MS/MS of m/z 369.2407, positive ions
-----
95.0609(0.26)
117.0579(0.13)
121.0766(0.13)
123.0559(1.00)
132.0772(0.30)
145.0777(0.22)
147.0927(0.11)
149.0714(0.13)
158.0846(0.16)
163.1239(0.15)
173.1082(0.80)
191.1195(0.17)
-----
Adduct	[M+H]+
Formula	C20H28N6O
Rdbe	10
Smiles	C1(n2c(CNC(=O)c3cn(C)nc3C3CCCCC3)nnc2C2CC2)CC1
Instrument	Bruker timsTOF Pro 2
Collision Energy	60 eV
Ccs	198.4
